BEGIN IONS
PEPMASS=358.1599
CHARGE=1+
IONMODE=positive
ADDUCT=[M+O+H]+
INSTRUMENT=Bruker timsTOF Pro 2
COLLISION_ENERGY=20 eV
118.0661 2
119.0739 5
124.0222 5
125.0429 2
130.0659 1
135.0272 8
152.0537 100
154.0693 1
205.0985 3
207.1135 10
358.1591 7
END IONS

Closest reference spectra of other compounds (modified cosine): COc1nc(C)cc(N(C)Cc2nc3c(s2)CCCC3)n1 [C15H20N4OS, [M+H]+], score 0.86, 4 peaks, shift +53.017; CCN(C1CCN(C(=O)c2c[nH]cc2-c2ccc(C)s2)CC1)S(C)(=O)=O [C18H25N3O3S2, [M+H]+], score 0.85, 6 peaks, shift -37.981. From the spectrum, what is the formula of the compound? C19H23N3OS. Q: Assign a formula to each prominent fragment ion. 152.0537 C8H10NS+; 135.0272 C8H7S+; 124.0222 C6H6NS+; 119.0739 C8H9N+. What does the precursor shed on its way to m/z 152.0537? C11H14N2O2. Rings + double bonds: 10. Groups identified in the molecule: amide; tertiary amine; benzene ring; thiazole. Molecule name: (3S)-2-[(2-cyclobutyl-1,3-thiazol-5-yl)methyl]-N-methyl-1,2,3,4-tetrahydroisoquinoline-3-carboxamide. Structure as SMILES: c12ccccc1CN(Cc1cnc(C3CCC3)s1)C(C(=O)NC)C2.
